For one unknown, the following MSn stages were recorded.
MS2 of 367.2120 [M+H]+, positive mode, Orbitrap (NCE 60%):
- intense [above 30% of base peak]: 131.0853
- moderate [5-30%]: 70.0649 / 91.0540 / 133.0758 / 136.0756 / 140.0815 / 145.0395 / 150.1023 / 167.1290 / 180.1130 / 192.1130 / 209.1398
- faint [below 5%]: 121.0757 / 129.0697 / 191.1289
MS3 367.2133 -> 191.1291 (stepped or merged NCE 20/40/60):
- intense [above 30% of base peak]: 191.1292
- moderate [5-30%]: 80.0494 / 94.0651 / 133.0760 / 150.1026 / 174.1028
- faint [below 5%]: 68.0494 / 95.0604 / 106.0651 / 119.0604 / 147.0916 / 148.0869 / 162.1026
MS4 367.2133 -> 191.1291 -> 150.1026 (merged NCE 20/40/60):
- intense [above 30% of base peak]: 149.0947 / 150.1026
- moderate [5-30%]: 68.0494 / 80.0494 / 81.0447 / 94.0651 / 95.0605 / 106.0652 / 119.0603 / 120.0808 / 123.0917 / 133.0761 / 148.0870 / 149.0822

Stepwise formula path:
C21H27N4O2+ -(C11H12O2)-> C10H15N4+ -(C2H3N)-> C8H12N3+
{"formula": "C21H26N4O2", "smiles": "c12ccccc1CCCC2C(=O)N1CCCC(c2[nH]ncc2NC(C)=O)C1"}
